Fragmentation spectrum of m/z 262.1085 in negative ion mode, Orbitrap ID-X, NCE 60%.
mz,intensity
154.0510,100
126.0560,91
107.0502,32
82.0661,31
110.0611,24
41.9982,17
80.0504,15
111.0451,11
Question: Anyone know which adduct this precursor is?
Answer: [M-H]-
Question: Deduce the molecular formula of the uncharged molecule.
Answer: C14H17NO4
Question: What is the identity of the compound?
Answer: (S)-1-N-Cbz-Pipecolinic acid
Question: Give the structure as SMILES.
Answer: O=C(O)C1CCCCN1C(=O)OCc1ccccc1
